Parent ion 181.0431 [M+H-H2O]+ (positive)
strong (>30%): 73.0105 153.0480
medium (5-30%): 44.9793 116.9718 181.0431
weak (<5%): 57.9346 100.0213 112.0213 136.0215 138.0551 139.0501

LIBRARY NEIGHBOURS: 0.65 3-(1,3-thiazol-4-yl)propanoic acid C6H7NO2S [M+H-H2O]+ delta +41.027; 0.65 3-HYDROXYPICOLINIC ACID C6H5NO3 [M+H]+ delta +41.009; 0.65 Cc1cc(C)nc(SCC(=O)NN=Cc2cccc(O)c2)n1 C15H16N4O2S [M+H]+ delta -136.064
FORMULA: C8H10N2O2S
NEUTRAL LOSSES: CO (carbon monoxide) to 153.0480
GROUPS: carboxylic acid
SMILES: Cc1nsc(NC2CC2)c1C(=O)O
NAME: 5-(cyclopropylamino)-3-methyl-1,2-thiazole-4-carboxylic acid
INSTRUMENT: Orbitrap ID-X
COLLISION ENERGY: 30% (normalized)
